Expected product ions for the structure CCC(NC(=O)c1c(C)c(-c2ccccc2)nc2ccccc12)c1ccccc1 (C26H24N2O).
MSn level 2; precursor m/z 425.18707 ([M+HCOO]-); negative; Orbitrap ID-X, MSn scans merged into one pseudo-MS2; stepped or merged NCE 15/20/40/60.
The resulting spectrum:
44.99773 ... 27%
203.07354 ... 9% [C15H9N-]
216.08120 ... 17% [C16H10N-]
218.09699 ... 47% [C16H12N-]
379.18027 ... 100% [C26H23N2O-]
